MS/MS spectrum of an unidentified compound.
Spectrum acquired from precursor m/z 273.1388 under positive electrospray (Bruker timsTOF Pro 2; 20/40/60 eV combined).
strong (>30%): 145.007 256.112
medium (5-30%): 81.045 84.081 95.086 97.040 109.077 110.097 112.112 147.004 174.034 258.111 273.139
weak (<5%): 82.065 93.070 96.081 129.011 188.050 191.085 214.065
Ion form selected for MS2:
[M+H]+
Neutral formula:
C11H20N4O2S
Molecular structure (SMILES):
CC(N)C1CCCCN1S(=O)(=O)c1cnn(C)c1
What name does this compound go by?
1-{1-[(1-methyl-1H-pyrazol-4-yl)sulfonyl]piperidin-2-yl}ethan-1-amine
